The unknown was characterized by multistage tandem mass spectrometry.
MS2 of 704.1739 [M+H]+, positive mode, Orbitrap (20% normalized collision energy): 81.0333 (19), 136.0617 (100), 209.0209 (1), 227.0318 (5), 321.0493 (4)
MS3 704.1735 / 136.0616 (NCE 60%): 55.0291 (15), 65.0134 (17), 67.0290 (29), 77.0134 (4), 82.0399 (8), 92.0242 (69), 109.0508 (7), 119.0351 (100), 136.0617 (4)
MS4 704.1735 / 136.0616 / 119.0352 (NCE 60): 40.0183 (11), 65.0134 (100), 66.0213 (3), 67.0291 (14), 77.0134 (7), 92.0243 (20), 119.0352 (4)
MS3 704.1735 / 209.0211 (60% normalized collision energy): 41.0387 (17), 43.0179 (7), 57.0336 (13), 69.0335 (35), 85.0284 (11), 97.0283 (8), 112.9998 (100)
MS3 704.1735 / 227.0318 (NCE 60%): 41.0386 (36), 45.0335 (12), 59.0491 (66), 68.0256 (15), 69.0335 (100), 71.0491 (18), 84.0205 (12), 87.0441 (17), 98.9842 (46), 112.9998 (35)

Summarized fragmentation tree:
C25H35N7O13PS+, minus C20H29N2O13PS gives C5H6N5+, minus H3N gives C5H3N4+
Give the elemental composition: C25H34N7O13PS. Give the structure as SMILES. COC1C(OP(=O)(OCC2OC(n3cnc4c(N)ncnc43)CC2O)SCOC(=O)OC(C)C)C(CO)OC1n1ccc(=O)[nH]c1=O. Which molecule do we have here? Inarigivir soproxil.
